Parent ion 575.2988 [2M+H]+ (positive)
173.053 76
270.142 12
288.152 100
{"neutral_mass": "287.1445", "formula": "C13H19F2N3O2", "precursor_ion": "C26H39F4N6O4+", "instrument": "Bruker timsTOF Pro 2", "collision_energy": "20/40/60 eV combined", "ccs": "225.7"}
